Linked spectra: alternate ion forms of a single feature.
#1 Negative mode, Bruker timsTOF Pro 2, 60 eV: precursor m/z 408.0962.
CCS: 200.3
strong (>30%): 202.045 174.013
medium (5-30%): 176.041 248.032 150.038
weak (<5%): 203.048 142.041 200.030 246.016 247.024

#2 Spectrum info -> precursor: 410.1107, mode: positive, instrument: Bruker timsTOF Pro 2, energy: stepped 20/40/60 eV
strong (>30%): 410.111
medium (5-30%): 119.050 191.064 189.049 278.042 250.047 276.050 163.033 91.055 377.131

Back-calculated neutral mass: 409.1035 from 408.0962 as [M-H]-, 409.1034 from 410.1107 as [M+H]+.
Formula	C20H19N5OS2
Fragments	from the [M-H]- precursor, 248.032 C11H10N3S2-, 202.045 C10H8N3S-, 176.041 C9H8N2S-, 174.013 C8H4N3S-
Smiles	C1CCCc2sc3nc(SCc4nnc(-c5ccc(C)cc5)o4)nc(N)c3c21
